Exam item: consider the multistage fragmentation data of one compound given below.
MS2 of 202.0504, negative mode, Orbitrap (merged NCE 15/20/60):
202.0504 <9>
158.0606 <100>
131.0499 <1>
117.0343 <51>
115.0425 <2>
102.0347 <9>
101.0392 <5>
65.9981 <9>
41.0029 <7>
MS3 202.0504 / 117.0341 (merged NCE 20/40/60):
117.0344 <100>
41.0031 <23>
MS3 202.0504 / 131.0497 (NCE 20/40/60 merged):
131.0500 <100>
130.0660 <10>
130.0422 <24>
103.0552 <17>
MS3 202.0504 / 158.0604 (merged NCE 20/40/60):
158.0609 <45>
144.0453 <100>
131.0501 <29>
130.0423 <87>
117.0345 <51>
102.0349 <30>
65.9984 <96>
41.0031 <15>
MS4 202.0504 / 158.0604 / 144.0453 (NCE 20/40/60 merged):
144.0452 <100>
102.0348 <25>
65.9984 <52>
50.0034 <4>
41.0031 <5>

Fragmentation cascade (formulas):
C11H8NO3-, minus CO2 gives C10H8NO-, minus CH2 gives C9H6NO-
Question: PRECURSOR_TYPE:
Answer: [M-H]-
Question: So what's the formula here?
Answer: C11H9NO3
Question: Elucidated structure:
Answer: Cc1noc(-c2ccccc2)c1C(=O)O
